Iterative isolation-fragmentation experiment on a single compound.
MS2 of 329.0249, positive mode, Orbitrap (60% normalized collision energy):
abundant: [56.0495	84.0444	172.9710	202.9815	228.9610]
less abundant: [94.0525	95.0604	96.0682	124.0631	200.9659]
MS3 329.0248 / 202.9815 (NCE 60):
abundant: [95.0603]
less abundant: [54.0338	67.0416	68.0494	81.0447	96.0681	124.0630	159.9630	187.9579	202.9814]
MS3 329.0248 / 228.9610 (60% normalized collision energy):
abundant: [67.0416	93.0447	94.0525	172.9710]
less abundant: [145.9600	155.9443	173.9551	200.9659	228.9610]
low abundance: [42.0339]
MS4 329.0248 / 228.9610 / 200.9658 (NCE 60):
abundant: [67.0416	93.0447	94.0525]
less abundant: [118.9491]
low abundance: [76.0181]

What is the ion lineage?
C11H14BrN4O3+, minus C5H6N2O2 gives C6H8BrN2O+
C11H14BrN4O3+, minus C4H8N2O gives C7H6BrN2O2+, minus CO gives C6H6BrN2O+
Precursor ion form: [M+H]+
So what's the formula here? C11H13BrN4O3
Predicted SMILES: Cn1cc(Br)cc(NC(=O)NC2(C(N)=O)CC2)c1=O
